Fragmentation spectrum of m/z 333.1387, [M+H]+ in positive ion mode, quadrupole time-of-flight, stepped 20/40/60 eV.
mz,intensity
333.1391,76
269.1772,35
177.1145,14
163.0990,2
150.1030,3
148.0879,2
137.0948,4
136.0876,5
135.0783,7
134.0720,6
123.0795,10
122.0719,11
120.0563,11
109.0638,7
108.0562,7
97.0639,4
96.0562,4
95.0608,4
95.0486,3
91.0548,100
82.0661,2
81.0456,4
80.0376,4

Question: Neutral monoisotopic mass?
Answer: 332.1307
Question: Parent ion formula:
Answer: C16H21N4O2S+
Question: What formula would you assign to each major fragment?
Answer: 177.1145 C9H13N4+; 122.0719 C6H8N3+; 120.0563 C6H6N3+; 108.0562 C5H6N3+; 91.0548 C7H7+
Question: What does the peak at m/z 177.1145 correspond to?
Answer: C9H13N4+
Question: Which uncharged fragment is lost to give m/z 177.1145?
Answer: C7H8O2S
Question: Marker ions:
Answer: 91.0548 = benzyl/tropylium
Question: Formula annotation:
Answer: C16H20N4O2S
Question: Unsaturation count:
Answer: 9
Question: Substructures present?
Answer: sulfonamide, benzene ring, piperazine
Question: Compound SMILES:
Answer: CC1CN(S(=O)(=O)Cc2ccccc2)CCN1c1cnccn1
